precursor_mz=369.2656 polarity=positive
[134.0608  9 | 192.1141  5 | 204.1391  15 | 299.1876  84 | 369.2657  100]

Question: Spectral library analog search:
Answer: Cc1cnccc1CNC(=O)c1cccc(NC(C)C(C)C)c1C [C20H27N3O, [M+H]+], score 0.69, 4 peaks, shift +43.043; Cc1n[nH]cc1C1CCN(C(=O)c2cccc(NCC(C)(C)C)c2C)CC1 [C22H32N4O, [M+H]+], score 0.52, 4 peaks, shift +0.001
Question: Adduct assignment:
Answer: [M+H]+
Question: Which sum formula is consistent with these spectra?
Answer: C22H32N4O
Question: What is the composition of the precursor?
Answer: C22H33N4O+
Question: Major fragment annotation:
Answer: 299.1876 C17H23N4O+, 204.1391 C13H18NO+, 134.0608 C8H8NO+
Question: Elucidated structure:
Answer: Cc1c(NC(C)C(C)C)cccc1C(=O)N1CCC(c2cnn(C)c2)CC1
Question: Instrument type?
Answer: Bruker timsTOF Pro 2
Question: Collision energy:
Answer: 20 eV
Question: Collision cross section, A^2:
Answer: 203.7
